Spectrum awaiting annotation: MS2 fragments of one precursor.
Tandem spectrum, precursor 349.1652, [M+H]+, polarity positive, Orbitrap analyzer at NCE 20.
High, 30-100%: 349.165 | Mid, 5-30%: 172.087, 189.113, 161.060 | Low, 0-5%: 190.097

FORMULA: C20H20N4O2
GROUPS: amide; ketone; benzene ring; pyridine; pyrazole
SMILES: Cn1cc(-c2ncccc2CNC(=O)CCC(=O)c2ccccc2)cn1
